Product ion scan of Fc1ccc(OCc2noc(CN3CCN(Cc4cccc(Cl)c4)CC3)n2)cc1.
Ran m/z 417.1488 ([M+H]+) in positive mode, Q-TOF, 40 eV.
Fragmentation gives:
# above 30% of base peak
180.058,223.100 [C12H16ClN2+]
# 5-30%
98.084 [C5H10N2+],125.016
# below 5%
70.066 [C4H8N+]
CCS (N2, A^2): 188.2
